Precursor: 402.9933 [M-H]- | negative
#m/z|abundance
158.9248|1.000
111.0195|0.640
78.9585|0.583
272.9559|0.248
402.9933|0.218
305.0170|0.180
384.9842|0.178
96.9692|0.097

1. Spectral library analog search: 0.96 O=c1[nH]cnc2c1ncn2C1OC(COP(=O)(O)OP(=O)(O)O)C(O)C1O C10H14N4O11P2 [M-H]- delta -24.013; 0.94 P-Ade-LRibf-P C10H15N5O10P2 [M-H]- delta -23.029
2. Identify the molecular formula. C9H14N2O12P2
3. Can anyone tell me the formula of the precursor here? C9H13N2O12P2-
4. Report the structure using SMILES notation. O=c1ccn(C2OC(COP(=O)(O)OP(=O)(O)O)C(O)C2O)c(=O)[nH]1
5. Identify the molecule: UDP
6. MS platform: Orbitrap ID-X
7. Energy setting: 30% (normalized)
